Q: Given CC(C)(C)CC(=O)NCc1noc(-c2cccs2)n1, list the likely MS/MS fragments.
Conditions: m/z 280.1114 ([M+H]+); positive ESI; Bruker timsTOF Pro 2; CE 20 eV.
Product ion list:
peak_mz: [71.085, 99.081, 110.991, 182.039, 184.037, 280.111]
h: [50, 218, 44, 999, 60, 34]
Collision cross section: 164.0
